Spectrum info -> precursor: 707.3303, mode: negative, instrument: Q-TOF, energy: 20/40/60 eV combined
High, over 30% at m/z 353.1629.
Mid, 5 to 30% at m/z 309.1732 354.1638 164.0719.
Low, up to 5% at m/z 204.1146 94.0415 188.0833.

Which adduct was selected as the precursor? [2M-H]-. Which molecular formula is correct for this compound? C19H22N4O3. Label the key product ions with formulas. 353.1629 C19H21N4O3-, 309.1732 C18H21N4O-, 204.1146 C11H14N3O-, 164.0719 C9H10NO2-, 94.0415 C4H4N3-. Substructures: carboxylic acid; amide; benzene ring; piperidine. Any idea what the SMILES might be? C1CC(C(=O)N(CC(=O)O)Cc2ccccc2)CCN1c1cnccn1.
